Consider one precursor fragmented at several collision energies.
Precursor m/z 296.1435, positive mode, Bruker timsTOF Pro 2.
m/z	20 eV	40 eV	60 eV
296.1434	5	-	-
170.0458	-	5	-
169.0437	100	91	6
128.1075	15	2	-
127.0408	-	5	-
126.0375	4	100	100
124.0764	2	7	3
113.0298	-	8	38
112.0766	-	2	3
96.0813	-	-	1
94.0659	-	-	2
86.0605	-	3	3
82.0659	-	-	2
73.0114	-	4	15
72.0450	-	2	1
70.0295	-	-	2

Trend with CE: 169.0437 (C7H9N2OS+) dominant early, 126.0375 (C6H8NS+) dominant late.
{"adduct": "[M+H]+", "fragments": "169.0437 C7H9N2OS+; 128.1075 C7H14NO+; 126.0375 C6H8NS+; 113.0298 C5H7NS+", "formula": "C14H21N3O2S", "smiles": "Cc1csc(CCNC(=O)N2CCOCC2C2CC2)n1"}
